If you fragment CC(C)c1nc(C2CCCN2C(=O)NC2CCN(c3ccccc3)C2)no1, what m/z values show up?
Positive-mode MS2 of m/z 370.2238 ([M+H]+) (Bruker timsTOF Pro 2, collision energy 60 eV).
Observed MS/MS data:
70.065 56
77.039 21
91.054 4
104.050 42
106.065 7
118.066 15
130.065 5
131.073 5
144.081 37
146.097 100
161.071 11
189.102 13
